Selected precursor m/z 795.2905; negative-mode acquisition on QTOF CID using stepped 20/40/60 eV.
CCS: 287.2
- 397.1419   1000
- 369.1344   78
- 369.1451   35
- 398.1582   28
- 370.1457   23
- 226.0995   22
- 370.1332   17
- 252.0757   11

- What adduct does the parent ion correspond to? [2M-H]-
- What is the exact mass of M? 398.1491
- Neutral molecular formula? C22H18N6O2
- Structure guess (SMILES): O=C(NCc1ccncc1)c1ccc(NC(=O)c2cccc(-n3ccnn3)c2)cc1
